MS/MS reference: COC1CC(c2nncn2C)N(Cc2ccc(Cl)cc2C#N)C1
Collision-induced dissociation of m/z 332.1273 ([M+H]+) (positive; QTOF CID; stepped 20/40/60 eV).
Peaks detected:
{84.055, 3} C3H6N3+
{114.034, 3} C8H4N+
{115.042, 2} C8H5N+
{123.000, 11} C7H4Cl+
{150.011, 100} C8H5ClN+
{181.076, 4} C12H9N2+
{182.085, 8} C12H10N2+
{201.033, 2}
{216.046, 4}
{217.053, 50} C12H10ClN2+
{249.080, 96} C13H14ClN2O+
Ion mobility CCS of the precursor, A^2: 175.1
